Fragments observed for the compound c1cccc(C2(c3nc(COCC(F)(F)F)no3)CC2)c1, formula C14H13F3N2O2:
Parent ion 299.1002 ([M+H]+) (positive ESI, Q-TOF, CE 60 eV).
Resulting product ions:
Peak m/z,I,label
115.055,1.00,C9H7+
91.055,0.72,C7H7+
117.070,0.24,C9H9+
128.062,0.13,
83.011,0.07,C2H2F3+
127.055,0.05,
113.022,0.02,C3H4F3O+
168.081,0.02,
CCS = 158.1
